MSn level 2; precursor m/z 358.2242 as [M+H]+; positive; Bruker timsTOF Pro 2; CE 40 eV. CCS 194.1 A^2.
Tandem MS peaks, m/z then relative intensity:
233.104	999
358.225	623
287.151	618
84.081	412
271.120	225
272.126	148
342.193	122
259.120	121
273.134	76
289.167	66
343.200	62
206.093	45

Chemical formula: C19H27N5O2
Neutral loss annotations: C4H9N (pyrrolidine) to 287.151
Deduced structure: COc1cc2nc(N3CCC(CN4CCCC4)C3)nc(N)c2cc1OC
